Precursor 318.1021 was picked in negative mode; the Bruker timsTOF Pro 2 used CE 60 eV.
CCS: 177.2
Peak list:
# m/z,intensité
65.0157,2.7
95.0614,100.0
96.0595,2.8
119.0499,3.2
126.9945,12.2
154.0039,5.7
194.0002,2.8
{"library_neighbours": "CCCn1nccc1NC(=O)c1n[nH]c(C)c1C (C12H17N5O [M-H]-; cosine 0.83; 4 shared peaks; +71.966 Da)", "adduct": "[M-H]-", "neutral_mass": "319.1088", "candidate_formulas": "C16H18ClN3O2 (+1.9 ppm), C8H22ClN5O4S (+4.0 ppm), C9H15ClFN9O (+6.8 ppm), C12H22N3O3PS (-8.1 ppm), C9H17N7O4S (+9.7 ppm); 54 CHNOPSFCl formulas within 10 ppm", "formula": "C16H18ClN3O2", "precursor_ion": "C16H17ClN3O2-", "name": "N-(8-chloro-2,3,4,5-tetrahydro-1-benzoxepin-5-yl)-2-(5-methyl-1H-pyrazol-3-yl)acetamide", "smiles": "Cc1cc(CC(=O)NC2CCCOc3cc(Cl)ccc32)n[nH]1"}
